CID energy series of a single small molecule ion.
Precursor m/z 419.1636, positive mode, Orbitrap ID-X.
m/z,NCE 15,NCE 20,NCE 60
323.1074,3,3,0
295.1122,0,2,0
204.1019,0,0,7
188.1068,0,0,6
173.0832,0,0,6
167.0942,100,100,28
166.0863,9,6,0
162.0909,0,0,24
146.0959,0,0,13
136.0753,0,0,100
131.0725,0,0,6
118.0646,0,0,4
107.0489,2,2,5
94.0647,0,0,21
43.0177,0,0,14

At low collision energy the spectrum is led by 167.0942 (C9H13NO2+); at high energy, 136.0753 (C8H10NO+) takes over.
Question: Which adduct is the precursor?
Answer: [M+H]+
Question: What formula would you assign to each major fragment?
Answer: 167.0942 C9H13NO2+; 162.0909 C10H12NO+; 146.0959 C10H12N+; 136.0753 C8H10NO+; 94.0647 C6H8N+; 43.0177 C2H3O+
Question: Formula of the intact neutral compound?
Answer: C21H26N2O5S
Question: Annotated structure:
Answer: CC(=O)N1CCc2ccc(S(=O)(=O)N3CCOCC3c3ccc(C)o3)cc2CC1
